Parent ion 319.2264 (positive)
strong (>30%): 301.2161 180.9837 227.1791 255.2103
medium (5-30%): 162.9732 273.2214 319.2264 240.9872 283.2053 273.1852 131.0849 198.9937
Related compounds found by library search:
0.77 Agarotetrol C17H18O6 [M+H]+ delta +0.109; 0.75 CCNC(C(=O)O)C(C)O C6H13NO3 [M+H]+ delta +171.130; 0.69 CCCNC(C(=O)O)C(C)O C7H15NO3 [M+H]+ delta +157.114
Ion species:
[M+H]+
Proposed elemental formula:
C20H30O3
Identify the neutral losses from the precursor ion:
H2O (water) to 301.2161; H4O2 (two waters) to 283.2053; CH2O2 (formic acid (or H2O + CO)) to 273.2214
Which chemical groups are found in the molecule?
lactone; alcohol
Putative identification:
Tripterifordin
Candidate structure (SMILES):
C12CCC3CC1(CCC1C4(C)CCCC21COC4=O)CC3(C)O
From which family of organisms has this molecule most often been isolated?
Celastraceae
Which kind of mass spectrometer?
Orbitrap ID-X
Which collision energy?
NCE 20
